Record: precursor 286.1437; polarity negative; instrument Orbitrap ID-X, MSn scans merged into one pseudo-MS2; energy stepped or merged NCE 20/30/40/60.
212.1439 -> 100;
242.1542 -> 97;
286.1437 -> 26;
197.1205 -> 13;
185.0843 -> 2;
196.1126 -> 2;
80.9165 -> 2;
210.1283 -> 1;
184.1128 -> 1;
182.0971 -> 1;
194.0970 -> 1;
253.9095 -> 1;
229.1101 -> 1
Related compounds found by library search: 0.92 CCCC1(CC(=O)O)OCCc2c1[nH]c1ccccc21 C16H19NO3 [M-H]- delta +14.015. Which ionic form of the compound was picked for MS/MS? [M-H]-. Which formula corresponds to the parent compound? C17H21NO3. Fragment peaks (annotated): 242.1542 C16H20NO-; 212.1439 C15H18N-; 197.1205 C14H15N-. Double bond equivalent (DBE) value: 8. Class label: Organoheterocyclic compounds > Indoles and derivatives > Indolyl carboxylic acids and derivatives. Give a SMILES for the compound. CCc1cccc2c3c([nH]c12)C(CC)(CC(=O)O)OCC3. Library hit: etodolac.
